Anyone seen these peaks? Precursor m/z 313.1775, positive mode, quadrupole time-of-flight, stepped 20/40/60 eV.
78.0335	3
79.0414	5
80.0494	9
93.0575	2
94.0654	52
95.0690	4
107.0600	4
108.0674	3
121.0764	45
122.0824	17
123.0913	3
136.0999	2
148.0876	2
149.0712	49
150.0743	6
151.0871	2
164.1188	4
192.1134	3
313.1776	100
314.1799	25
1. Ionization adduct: [M+H]+
2. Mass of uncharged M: 312.1699
3. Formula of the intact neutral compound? C16H20N6O
4. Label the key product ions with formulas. 149.0712 C8H9N2O+; 121.0764 C7H9N2+; 107.0600 C6H7N2+; 80.0494 C5H6N+; 79.0414 C5H5N+
5. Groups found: amide; pyridine; piperazine
6. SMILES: C1CN(c2cnccn2)CCN1C(=O)c1ccnc(N(C)C)c1
7. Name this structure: N,N-dimethyl-4-[4-(pyrazin-2-yl)piperazine-1-carbonyl]pyridin-2-amine
